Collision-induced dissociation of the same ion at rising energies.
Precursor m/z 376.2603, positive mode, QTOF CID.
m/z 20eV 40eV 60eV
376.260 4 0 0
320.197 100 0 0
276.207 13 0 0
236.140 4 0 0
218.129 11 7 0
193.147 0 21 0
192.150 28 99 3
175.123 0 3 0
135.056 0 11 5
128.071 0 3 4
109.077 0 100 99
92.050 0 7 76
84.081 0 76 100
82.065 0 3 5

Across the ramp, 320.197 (C17H26N3O3+) is the base peak at the low end and 84.081 (C5H10N+) at the high end.
1. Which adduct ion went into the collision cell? [M+H]+
2. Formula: C21H33N3O3
3. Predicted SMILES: CC(C)CC(=O)N(Cc1ccccn1)C1CCN(C(=O)OC(C)(C)C)CC1
